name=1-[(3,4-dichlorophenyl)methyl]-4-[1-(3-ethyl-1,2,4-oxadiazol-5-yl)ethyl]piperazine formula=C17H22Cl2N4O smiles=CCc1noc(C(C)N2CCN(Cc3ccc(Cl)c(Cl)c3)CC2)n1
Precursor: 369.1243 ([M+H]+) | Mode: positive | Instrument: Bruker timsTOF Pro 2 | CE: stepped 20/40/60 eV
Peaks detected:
mz[271.0777] = 1.00, mz[158.9775] = 0.45, mz[214.0197] = 0.06, mz[84.0815] = 0.05, mz[112.1006] = 0.03, mz[369.1252] = 0.03, mz[97.0767] = 0.02
CCS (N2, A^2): 188.2
